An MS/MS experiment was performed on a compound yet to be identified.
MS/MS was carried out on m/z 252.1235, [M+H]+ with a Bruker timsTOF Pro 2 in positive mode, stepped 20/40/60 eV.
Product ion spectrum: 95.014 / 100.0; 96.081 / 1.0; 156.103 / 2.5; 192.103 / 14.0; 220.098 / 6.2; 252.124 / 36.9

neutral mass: 251.1158
precursor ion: C13H18NO4+
fragments: 220.098 C12H14NO3+, 192.103 C11H14NO2+, 95.014 C5H3O2+
neutral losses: CH4O (methanol) to 220.098
formula: C13H17NO4
rdbe: 6
groups: ester, amide, methoxy, piperidine, furan
smiles: COC(=O)C1CCN(C(=O)c2ccoc2)CC1C
